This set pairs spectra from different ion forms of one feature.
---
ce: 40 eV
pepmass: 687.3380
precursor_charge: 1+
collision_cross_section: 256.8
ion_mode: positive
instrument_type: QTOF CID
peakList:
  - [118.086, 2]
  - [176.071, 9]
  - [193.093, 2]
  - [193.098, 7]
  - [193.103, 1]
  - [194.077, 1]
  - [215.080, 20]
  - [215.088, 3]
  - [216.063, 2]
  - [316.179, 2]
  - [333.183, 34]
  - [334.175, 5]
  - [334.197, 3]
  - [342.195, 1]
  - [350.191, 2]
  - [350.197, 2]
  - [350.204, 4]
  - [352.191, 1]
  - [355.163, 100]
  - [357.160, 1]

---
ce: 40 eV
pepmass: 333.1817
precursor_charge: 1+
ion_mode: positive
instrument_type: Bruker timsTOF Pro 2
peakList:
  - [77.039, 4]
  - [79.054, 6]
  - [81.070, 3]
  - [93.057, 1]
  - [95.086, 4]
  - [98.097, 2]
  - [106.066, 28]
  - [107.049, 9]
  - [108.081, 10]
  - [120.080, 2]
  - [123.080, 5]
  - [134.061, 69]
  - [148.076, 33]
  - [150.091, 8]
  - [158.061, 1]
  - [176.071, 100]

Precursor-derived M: 332.1744 from 687.3380 as [2M+Na]+; 332.1744 from 333.1817 as [M+H]+.
Question: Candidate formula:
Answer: C18H24N2O4
Question: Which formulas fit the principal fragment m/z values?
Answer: from the [M+H]+ precursor, 176.071 C10H10NO2+; 148.076 C9H10NO+; 134.061 C8H8NO+; 108.081 C7H10N+; 106.066 C7H8N+
Question: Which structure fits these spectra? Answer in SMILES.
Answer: CC(=O)Nc1cccc(C(=O)NC2(CC(=O)O)CCCCC2)c1C
